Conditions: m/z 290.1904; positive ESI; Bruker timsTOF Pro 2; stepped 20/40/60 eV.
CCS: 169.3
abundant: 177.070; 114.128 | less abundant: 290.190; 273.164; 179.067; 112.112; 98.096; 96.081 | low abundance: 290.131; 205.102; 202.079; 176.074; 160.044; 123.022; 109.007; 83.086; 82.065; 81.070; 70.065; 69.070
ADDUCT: [M+H]+
FORMULA: C13H27N3O2S
SMILES: CC1CC(C)CN(S(=O)(=O)N2CCC(N)CC2C)C1
